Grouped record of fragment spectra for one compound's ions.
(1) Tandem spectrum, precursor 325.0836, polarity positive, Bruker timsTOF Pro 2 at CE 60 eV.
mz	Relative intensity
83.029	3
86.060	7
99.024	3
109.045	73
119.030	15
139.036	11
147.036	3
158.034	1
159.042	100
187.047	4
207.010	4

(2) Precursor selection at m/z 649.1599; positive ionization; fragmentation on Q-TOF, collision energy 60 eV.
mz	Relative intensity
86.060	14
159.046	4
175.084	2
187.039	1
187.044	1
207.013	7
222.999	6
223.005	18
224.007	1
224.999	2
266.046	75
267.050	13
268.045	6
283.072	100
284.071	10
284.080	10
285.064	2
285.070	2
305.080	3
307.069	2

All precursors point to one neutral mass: 324.0763 from 325.0836 as [M+H]+, 324.0763 from 649.1599 as [2M+H]+.
Determine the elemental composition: C12H15F3N2O3S
Assigned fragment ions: from the [M+H]+ precursor, 207.010 C8H6F3OS+; 159.042 C8H6F3+; 86.060 C4H8NO+
Structure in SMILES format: CC(=O)NCCNS(=O)(=O)c1ccc(C)c(C(F)(F)F)c1
